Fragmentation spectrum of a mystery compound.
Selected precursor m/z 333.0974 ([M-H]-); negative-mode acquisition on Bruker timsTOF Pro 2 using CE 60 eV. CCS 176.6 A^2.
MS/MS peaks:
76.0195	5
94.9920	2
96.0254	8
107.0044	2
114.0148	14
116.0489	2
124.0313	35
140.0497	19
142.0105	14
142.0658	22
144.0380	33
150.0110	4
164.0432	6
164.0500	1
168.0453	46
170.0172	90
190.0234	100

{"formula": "C16H13F3N4O", "smiles": "Cc1c(C(F)(F)F)n[nH]c1NC(=O)Cc1cnc2ccccc2c1"}
